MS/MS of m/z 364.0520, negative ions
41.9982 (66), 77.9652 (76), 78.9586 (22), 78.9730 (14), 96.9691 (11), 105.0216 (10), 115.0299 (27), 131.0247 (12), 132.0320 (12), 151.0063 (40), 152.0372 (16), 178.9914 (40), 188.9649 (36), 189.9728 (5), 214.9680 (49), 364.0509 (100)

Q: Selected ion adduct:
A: [M-H]-
Q: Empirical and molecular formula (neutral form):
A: C16H16ClN3O3S
Q: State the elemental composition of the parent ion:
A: C16H15ClN3O3S-
Q: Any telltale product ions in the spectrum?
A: 41.9982 = cyanate
Q: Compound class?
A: Benzenoids > Benzene and substituted derivatives > Benzenesulfonamides
Q: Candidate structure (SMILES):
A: CC1Cc2ccccc2N1NC(=O)c1ccc(Cl)c(S(N)(=O)=O)c1
Q: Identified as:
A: Indapamide
Q: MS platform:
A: Orbitrap ID-X, MSn scans merged into one pseudo-MS2
Q: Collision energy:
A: NCE 20/40/45/60 merged
